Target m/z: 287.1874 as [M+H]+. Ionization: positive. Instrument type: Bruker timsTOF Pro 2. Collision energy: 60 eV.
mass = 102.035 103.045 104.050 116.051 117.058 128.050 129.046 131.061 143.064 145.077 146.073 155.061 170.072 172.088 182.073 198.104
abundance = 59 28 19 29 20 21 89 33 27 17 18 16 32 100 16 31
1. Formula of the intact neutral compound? C16H22N4O
2. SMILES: CCC(O)CN1CCN(c2nncc3ccccc23)CC1
